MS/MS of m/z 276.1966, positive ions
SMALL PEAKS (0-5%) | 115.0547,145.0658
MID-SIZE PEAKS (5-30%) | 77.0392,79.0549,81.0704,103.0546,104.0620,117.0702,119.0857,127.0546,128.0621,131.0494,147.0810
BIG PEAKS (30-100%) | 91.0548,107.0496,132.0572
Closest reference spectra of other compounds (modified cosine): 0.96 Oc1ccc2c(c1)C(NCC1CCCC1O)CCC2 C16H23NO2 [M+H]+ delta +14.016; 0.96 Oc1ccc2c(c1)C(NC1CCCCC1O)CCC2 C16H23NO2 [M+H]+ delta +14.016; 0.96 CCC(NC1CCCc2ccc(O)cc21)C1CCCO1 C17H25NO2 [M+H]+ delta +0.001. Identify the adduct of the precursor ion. [M+H]+. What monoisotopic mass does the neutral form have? 275.1885. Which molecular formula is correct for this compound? C17H25NO2. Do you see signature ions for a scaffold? 91.0548 = benzyl/tropylium; 77.0392 = phenyl. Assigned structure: C1CCC(NC2CCCc3c(O)cccc32)CC1OC. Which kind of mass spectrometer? Bruker timsTOF Pro 2. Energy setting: 60 eV. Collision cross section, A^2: 167.4.
